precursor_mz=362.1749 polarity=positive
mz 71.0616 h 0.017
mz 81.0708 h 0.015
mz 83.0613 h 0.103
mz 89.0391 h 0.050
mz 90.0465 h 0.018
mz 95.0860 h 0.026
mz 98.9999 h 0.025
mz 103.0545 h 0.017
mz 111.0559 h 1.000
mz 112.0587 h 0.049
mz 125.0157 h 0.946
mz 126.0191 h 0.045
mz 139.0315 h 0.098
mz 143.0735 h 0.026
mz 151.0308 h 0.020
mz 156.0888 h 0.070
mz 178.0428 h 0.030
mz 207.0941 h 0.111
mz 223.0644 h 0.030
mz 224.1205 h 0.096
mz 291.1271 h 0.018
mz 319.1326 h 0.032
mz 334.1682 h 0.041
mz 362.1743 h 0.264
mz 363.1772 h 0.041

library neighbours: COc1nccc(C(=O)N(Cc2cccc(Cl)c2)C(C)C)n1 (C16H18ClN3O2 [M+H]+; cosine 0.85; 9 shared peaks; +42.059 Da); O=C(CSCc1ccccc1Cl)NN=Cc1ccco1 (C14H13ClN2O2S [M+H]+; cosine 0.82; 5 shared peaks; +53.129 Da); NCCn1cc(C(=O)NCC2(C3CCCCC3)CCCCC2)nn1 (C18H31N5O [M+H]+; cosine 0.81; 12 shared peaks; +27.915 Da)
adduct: [M+H]+
formula: C18H24ClN5O
diagnostic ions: 125.0157 = chlorobenzyl
smiles: NCCn1cc(C(=O)NCC2(c3ccc(Cl)cc3)CCCCC2)nn1
name: 1-(2-aminoethyl)-N-{[1-(4-chlorophenyl)cyclohexyl]methyl}-1H-1,2,3-triazole-4-carboxamide
instrument: Bruker timsTOF Pro 2
collision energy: 20/40/60 eV combined
ccs: 187.9
